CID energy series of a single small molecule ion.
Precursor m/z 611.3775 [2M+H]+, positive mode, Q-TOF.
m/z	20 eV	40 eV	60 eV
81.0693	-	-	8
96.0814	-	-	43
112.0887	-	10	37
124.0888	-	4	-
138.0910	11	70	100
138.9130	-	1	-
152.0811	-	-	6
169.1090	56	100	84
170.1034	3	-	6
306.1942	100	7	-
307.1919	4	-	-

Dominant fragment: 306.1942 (C15H24N5O2+) at low energy, 138.0910 (C8H12NO+) at high energy.
fragments	306.1942 C15H24N5O2+; 169.1090 C7H13N4O+; 138.0910 C8H12NO+; 112.0887 C5H10N3+; 96.0814 C6H10N+
formula	C15H23N5O2
smiles	CCC(NCC(=O)Nc1c(C)n[nH]c1C)c1c(C)noc1C
